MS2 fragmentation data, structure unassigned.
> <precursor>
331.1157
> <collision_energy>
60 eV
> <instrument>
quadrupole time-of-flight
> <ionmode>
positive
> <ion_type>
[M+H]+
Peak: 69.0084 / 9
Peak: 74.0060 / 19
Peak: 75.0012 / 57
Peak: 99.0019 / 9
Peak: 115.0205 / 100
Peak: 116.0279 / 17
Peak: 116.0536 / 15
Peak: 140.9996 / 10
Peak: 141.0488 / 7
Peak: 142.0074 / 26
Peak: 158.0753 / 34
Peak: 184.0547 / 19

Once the [M+H]+ adduct is accounted for, M = 331.1157 - 1.0073 = 330.1084 Da.
formula_candidates=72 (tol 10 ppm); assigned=C12H16F2N6OS; error=+3.0 ppm; rdbe=7
Key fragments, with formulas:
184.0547 C7H10N3OS+, loss of C5H7F2N3
142.0074 C4H4N3OS+, loss of C8H13F2N3
116.0279 C3H6N3S+, loss of C9H11F2N3O
Suggested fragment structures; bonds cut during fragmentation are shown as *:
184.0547 *C(=O)Nc1nnc(CC(C)C)s1
142.0074 *Cc1nnc(NC(*)=O)s1
116.0279 *Cc1nnc(N*)s1
It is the C12H16F2N6OS compound drawn as CC(C)Cc1nnc(NC(=O)Nc2cnn(CC(F)F)c2)s1.
